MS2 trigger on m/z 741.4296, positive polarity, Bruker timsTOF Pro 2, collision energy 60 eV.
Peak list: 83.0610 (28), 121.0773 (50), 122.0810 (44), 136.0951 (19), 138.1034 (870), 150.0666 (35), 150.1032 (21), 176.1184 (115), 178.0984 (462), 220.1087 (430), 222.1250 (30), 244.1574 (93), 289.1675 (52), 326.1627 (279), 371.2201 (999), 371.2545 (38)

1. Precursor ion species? [2M+H]+
2. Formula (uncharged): C19H26N6O2
3. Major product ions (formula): 371.2201 C19H27N6O2+; 326.1627 C17H20N5O2+; 289.1675 C15H21N4O2+; 220.1087 C11H14N3O2+; 178.0984 C9H12N3O+; 176.1184 C10H14N3+; 138.1034 C7H12N3+; 121.0773 C7H9N2+
4. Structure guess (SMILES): C1CC(c2cn[nH]c2)CCN1C(=O)C1CC(=O)N(CC)C1c1nccn1C
